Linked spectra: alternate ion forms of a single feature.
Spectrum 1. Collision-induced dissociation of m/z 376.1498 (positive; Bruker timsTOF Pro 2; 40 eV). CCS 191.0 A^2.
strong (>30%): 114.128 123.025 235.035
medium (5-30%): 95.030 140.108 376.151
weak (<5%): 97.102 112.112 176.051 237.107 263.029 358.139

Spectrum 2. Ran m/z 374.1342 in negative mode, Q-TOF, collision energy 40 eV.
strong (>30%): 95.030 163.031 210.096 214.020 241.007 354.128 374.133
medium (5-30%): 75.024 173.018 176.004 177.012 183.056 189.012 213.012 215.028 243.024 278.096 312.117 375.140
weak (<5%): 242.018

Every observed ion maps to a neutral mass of 375.1425 from 376.1498 as [M+H]+; 375.1415 from 374.1342 as [M-H]-.
Q: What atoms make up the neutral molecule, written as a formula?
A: C19H22FN3O2S
Q: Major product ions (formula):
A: from the [M+H]+ precursor, 235.035 C11H8FN2OS+; 140.108 C8H14NO+; 123.025 C7H4FO+; 114.128 C7H16N+; 95.030 C6H4F+
Q: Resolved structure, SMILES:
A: O=C(Nc1nc(CC(=O)N2CCCCCCC2)cs1)c1ccccc1F
